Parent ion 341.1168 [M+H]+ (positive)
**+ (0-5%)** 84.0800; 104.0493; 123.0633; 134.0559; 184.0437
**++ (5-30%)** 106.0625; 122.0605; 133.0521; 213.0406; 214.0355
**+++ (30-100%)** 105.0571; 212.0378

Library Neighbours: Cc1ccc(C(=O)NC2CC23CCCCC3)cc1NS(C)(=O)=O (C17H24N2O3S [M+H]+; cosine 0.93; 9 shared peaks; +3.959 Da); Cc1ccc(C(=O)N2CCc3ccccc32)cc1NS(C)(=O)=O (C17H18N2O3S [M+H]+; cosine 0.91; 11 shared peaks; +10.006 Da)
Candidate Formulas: C15H20N2O5S (+0.7 ppm), C15H26ClFOS2 (-0.7 ppm), C18H19F3OS (-4.0 ppm), C15H27Cl2O2P (-9.0 ppm), C24H14F2 (+9.3 ppm); 85 CHNOPSFCl formulas within 10 ppm
Formula: C15H20N2O5S
Fragments: 212.0378 C9H10NO3S+; 133.0521 C8H7NO+; 122.0605 C7H8NO+; 105.0571 C7H7N+; 104.0493 C7H6N+
Smiles: Cc1ccc(C(=O)N2CCCC(C(=O)O)C2)cc1NS(C)(=O)=O
Instrument: Bruker timsTOF Pro 2
Collision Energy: 40 eV
Ccs: 176.4
